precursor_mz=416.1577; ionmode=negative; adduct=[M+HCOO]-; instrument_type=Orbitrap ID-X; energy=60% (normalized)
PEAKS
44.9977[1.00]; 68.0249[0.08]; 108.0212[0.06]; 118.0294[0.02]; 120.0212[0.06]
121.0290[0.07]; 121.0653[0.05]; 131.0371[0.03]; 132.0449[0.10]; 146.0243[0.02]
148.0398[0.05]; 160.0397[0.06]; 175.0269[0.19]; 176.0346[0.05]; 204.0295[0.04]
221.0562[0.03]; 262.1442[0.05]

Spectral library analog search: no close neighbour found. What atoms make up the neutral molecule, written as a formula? C18H21N5O4. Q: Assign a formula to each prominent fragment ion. 176.0346 C9H6NO3-; 160.0397 C9H6NO2-; 148.0398 C8H6NO2-; 132.0449 C8H6NO-; 121.0653 C8H9O-; 121.0290 C7H5O2-; 68.0249 C2H2N3-; 44.9977 CHO2-. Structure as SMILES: O=C(NCC(=O)N1CCC(Cn2ccnn2)CC1)c1ccc2c(c1)OCO2.
